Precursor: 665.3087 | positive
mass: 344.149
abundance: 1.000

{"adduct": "[2M+Na]+", "neutral_mass": "321.1590", "formula": "C18H19N5O", "fragments": "344.149 C18H19N5NaO+", "instrument": "Bruker timsTOF Pro 2", "collision_energy": "20 eV", "ccs": "243.2"}
